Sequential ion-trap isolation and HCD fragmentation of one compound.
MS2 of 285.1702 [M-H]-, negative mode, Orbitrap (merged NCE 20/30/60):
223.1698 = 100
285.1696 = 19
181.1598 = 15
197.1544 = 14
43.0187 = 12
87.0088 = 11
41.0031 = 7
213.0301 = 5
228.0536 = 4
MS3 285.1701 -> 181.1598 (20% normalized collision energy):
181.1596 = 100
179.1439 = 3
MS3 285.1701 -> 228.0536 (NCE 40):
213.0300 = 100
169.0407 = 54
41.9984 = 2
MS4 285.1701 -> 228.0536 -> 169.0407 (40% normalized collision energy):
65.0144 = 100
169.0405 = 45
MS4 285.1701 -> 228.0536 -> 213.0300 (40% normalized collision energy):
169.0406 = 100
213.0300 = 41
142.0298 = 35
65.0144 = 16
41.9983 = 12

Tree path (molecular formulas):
C15H25O5- -(C3H4O4)-> C12H21O-
{"formula": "C15H26O5", "smiles": "C=CCCCCCCCCC(C(=O)O)C(O)CC(=O)O", "name": "2-Dec-9-enyl-3-hydroxypentanedioic acid"}
